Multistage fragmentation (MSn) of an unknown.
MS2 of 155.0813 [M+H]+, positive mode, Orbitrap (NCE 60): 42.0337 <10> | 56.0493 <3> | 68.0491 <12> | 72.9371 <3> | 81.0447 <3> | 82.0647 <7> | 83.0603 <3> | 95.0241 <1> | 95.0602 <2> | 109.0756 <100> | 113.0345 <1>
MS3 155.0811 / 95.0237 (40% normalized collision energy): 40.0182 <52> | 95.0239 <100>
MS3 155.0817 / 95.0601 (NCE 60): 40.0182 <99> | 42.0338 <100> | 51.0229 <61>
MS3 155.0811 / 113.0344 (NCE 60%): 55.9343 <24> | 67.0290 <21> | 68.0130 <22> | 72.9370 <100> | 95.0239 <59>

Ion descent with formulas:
C7H11N2O2+, minus C3H8O gives C4H3N2O+
C7H11N2O2+, minus C2H4O2 gives C5H7N2+
C7H11N2O2+, minus C3H6 gives C4H5N2O2+
- what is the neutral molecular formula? C7H10N2O2
- Connectivity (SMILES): Cc1cc(CC(=O)O)n(C)n1
